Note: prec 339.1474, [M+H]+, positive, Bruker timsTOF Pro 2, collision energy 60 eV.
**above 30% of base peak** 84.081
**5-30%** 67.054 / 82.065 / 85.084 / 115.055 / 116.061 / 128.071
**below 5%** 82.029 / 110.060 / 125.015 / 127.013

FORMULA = C17H23ClN2O3
NAME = N-[2-(3-chlorophenyl)cyclopropyl]-3-(2-hydroxyethoxy)piperidine-1-carboxamide
SMILES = c1ccc(Cl)cc1C1CC1NC(=O)N1CCCC(OCCO)C1
